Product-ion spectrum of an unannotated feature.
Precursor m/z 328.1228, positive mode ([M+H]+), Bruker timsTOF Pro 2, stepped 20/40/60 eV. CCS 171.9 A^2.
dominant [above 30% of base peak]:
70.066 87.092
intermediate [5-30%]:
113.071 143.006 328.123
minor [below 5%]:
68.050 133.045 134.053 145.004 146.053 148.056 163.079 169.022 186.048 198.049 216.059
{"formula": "C15H19ClFN3O2", "smiles": "C1(NC(=O)NC2CCOC2c2ccc(Cl)c(F)c2)CCNC1"}
